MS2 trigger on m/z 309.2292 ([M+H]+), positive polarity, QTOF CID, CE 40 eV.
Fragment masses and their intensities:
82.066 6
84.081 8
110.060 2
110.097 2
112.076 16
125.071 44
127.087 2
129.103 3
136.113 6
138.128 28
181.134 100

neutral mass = 308.2212
precursor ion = C16H29N4O2+
fragments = 181.134 C10H17N2O+, 138.128 C9H16N+, 125.071 C6H9N2O+
formula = C16H28N4O2
smiles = C=C(C)CN1CCC(NC(=O)N2CCC(C(N)=O)CC2)CC1
